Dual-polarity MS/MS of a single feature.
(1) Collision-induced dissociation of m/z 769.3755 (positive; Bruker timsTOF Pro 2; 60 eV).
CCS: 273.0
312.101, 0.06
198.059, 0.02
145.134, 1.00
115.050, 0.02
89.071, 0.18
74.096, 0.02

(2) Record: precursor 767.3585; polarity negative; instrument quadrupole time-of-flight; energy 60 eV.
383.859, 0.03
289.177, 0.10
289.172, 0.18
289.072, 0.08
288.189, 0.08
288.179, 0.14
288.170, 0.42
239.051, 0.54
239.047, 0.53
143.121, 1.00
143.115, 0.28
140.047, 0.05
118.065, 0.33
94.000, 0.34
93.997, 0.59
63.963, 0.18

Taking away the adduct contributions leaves 384.1841 from 769.3755 as [2M+H]+, 384.1829 from 767.3585 as [2M-H]-.
FORMULA	C17H28N4O4S
FRAGMENTS	from the [2M-H]- precursor, 143.121 C7H15N2O-, 140.047 C5H6N3O2-, 118.065 C8H8N-, 93.997 CH4NO2S-, 63.963 O2S-
SMILES	S(=O)(=O)(Cc1ccc(CNC(=O)N(C)CC(=O)NC(C)(C)C)cc1)NC
